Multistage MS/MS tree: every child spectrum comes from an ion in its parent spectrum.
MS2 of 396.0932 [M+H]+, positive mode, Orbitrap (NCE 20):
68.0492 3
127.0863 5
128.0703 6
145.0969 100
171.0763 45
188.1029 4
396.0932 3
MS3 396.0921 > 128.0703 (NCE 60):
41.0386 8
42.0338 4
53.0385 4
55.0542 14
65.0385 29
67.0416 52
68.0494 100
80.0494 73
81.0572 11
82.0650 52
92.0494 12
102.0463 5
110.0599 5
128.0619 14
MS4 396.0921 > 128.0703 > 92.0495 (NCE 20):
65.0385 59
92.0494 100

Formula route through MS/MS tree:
C17H23BrN3O3+ -(C11H13BrN2O)-> C6H10NO2+ -(H4O2)-> C6H6N+
Q: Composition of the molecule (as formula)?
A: C17H22BrN3O3
Q: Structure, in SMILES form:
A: NC(=O)CC1CN(C(=O)NCC2(c3cccc(Br)c3)CC2)CC1O
